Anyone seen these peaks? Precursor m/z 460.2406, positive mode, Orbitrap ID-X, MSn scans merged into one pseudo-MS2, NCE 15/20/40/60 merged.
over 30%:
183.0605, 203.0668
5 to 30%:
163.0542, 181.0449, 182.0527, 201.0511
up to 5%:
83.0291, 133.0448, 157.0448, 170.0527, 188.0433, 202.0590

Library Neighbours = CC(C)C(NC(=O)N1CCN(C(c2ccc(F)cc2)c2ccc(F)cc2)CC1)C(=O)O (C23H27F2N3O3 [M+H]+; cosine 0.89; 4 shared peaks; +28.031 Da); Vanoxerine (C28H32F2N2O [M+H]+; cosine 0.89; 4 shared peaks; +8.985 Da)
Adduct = [M+H]+
Formula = C25H31F2N3O3
Precursor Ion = C25H32F2N3O3+
Fragments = 203.0668 C13H9F2+; 201.0511 C13H7F2+; 183.0605 C13H8F+; 181.0449 C13H6F+; 163.0542 C13H7+
Rdbe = 11
Name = C25H31F2N3O3
Smiles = CCC(C)C(NC(=O)N1CCN(C(c2ccc(F)cc2)c2ccc(F)cc2)CC1)C(=O)OC
